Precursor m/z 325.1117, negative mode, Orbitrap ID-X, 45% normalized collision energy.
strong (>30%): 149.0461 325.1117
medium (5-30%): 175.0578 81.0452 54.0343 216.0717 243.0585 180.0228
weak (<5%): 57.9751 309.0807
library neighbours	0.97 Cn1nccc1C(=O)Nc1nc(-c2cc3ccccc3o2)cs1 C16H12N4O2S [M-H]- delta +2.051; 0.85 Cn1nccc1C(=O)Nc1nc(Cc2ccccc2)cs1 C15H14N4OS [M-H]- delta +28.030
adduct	[M-H]-
formula	C17H18N4OS
rdbe	11
smiles	CC(C)c1ccc(-c2csc(NC(=O)c3ccnn3C)n2)cc1
